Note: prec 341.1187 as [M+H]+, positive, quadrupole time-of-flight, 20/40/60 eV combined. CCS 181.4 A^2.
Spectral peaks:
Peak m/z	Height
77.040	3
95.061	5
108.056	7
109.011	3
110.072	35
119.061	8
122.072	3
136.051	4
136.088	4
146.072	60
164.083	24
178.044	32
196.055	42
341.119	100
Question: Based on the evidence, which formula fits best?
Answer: C16H16N6OS
Question: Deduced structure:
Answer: Cn1cc(N2CCC(Sc3nncn3-c3ccccc3)C2=O)cn1
Question: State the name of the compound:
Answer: 1-(1-methyl-1H-pyrazol-4-yl)-3-[(4-phenyl-4H-1,2,4-triazol-3-yl)sulfanyl]pyrrolidin-2-one
